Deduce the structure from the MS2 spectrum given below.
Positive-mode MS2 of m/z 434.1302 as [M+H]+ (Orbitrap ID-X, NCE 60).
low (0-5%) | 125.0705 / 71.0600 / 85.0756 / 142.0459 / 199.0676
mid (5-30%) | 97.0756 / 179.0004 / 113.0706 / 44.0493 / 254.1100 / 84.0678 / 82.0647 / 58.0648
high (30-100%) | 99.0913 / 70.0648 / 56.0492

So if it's [M+H]+, the molecule itself is 434.1302 - 1.0073 = 433.1229 Da.
Of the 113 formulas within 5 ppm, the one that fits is C19H18ClF2N7O (0.0 ppm, RDBE 13).
The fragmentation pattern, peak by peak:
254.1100 C12H14F2N3O+, loss of C7H5ClN4
113.0706 C5H9N2O+, loss of C14H10ClF2N5
99.0913 C5H11N2+, loss of C14H8ClF2N5O
97.0756 C5H9N2+, loss of C14H10ClF2N5O
70.0648 C4H8N+, loss of C15H11ClF2N6O
56.0492 C3H6N+, loss of C16H13ClF2N6O
44.0493 C2H6N+, loss of C17H13ClF2N6O
Proposed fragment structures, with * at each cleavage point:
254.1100 *CN1CCN(C(=O)Nc2c(F)cccc2F)CC1
113.0706 *C(=O)N1CCN(*)CC1
99.0913 *CN1CCN(*)CC1
97.0756 *CN1CCN(*)CC1
Compound: O=C(Nc1c(F)cccc1F)N1CCN(Cc2nnnn2-c2ccc(Cl)cc2)CC1; Formula: C19H18ClF2N7O
